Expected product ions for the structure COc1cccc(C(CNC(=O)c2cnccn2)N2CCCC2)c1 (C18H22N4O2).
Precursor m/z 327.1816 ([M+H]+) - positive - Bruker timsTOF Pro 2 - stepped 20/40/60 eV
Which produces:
72.0812   18
79.0295   49
90.0470   4
91.0548   4
107.0250   9
118.0422   9
121.0656   16
133.0656   22
149.0837   4
169.0542   4
195.0798   26
222.0665   10
238.0981   93
256.1086   100
327.1822   34
Collision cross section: 178.8
